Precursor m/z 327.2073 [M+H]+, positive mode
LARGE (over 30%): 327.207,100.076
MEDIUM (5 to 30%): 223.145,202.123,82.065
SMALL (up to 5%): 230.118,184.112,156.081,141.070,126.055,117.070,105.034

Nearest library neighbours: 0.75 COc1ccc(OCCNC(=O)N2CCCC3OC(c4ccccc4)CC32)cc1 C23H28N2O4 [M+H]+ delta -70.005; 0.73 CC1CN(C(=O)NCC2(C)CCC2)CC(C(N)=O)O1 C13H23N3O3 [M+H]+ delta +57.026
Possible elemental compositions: C20H26N2O2 (+1.8 ppm), C18H31O3P (-3.2 ppm), C12H31ClN6S (-5.9 ppm); 26 CHNOPSFCl formulas within 10 ppm
So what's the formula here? C20H26N2O2
SMILES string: O=C(NCC1=CCCC1)N1CCCC2OC(c3ccccc3)CC21
Molecule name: rac-(2R,3aR,7aR)-N-[(cyclopent-1-en-1-yl)methyl]-2-phenyl-octahydrofuro[3,2-b]pyridine-4-carboxamide
Instrument: Bruker timsTOF Pro 2
CE: stepped 20/40/60 eV
Collision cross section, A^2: 182.2
